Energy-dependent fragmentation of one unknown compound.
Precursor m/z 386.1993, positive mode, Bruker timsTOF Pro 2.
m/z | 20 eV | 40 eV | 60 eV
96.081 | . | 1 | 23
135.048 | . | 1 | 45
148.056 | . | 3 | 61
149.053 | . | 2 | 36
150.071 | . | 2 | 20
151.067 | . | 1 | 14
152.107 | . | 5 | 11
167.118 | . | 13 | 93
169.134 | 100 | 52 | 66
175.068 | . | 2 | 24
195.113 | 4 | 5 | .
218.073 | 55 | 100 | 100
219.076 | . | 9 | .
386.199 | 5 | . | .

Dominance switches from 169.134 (C9H17N2O+) to 218.073 (C11H9FN3O+) across the collision energy range.
1. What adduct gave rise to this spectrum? [M+H]+
2. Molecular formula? C20H24FN5O2
3. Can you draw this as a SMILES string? N(C(=O)N1CCC2(CCN(C)C2=O)CC1)c1cc(C)n(-c2cccc(F)c2)n1
